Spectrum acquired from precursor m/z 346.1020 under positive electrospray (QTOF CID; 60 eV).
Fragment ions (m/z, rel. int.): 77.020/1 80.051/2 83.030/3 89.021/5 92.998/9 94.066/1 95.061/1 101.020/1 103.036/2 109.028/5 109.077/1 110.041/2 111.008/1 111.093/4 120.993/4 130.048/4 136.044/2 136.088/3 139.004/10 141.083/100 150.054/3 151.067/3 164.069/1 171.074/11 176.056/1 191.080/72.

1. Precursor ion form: [M+H]+
2. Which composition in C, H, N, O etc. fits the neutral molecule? C14H14F3N3O4
3. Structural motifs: carboxylic acid, amide, furan, pyrazole, trifluoromethyl
4. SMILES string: Cc1nn(C)c(C)c1C(NC(=O)c1cc(C(=O)O)co1)C(F)(F)F
